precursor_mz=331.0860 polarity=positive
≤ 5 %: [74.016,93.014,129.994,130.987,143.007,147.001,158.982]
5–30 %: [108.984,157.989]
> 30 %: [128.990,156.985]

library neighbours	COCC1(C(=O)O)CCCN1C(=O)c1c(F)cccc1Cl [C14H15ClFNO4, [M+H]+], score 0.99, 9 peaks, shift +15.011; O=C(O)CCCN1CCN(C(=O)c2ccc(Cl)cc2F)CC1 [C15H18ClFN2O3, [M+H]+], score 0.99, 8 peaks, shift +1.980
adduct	[M+H]+
formula	C14H16ClFN2O4
fragments	156.985 C7H3ClFO+, 128.990 C6H3ClF+, 108.984 C6H2Cl+
smiles	C(C(=O)O)N(C)C1CN(C(=O)c2ccc(Cl)cc2F)CC1O
name	2-{[(4R)-1-(4-chloro-2-fluorobenzoyl)-4-hydroxypyrrolidin-3-yl](methyl)amino}acetic acid
instrument	Bruker timsTOF Pro 2
collision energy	60 eV
ccs	175.1
